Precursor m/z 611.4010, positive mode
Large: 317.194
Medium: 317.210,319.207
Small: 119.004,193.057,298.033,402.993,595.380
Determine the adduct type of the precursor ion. [2M+Na]+
Q: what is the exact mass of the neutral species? 294.2056
So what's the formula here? C15H26N4O2
Instrument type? Bruker timsTOF Pro 2
Which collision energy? 60 eV
Collision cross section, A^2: 246.3
